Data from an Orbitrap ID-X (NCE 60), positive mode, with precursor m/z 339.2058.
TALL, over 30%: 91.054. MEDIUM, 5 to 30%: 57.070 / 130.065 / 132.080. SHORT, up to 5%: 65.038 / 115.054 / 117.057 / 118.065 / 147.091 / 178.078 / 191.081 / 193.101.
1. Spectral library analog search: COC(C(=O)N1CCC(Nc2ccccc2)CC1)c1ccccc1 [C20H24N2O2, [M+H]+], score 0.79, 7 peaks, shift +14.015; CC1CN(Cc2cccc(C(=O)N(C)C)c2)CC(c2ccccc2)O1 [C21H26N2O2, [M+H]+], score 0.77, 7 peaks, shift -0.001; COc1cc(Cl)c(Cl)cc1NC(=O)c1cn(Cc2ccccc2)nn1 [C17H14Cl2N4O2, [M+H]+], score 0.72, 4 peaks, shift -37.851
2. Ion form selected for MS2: [M+H]+
3. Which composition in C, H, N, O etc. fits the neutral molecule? C21H26N2O2
4. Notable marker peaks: 91.054 = benzyl/tropylium; 57.070 = butyl cation
5. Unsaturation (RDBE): 10
6. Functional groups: tertiary amine; carbamate; benzene ring
7. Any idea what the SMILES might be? CC(C)(C)OC(=O)NCc1cccc2c1CN(Cc1ccccc1)C2
